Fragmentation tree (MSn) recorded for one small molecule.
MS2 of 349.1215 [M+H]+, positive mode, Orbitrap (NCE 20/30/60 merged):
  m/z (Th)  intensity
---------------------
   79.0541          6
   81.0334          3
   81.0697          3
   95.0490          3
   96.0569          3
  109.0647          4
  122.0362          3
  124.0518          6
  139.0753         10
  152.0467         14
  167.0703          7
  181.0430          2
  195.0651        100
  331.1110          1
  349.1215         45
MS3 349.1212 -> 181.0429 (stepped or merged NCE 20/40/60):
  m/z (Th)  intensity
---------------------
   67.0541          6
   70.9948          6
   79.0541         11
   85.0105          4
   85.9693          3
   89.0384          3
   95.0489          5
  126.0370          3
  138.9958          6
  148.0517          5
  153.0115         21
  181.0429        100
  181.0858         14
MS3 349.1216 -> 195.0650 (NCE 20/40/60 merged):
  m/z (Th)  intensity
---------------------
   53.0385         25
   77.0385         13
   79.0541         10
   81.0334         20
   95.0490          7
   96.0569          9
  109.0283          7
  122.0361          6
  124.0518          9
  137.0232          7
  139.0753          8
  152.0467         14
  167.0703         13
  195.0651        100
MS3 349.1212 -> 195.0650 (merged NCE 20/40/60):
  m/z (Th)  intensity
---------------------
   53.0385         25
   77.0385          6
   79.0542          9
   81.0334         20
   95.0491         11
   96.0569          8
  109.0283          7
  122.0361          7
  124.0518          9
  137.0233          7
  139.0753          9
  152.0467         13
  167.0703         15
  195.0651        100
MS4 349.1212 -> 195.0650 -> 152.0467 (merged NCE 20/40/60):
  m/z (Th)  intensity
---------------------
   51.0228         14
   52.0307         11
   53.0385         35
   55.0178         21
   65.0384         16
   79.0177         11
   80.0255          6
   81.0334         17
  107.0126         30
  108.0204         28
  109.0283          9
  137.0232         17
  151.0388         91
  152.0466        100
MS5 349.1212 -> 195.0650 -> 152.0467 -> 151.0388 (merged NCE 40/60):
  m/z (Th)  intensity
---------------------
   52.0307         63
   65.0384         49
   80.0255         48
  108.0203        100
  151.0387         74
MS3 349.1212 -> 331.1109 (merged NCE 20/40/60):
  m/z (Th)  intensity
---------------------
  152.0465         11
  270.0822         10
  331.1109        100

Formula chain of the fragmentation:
C17H21N2O4S+ -(C9H12O3)-> C8H9N2OS+
C17H21N2O4S+ -(C7H10N2S)-> C10H11O4+ -(C2H3O)-> C8H8O3+ -(H)-> C8H7O3+
C17H21N2O4S+ -(H2O)-> C17H19N2O3S+
- Chemical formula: C17H20N2O4S
- Can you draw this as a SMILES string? COc1cc(C(=O)Nc2nc3c(s2)CCCC3)cc(OC)c1OC
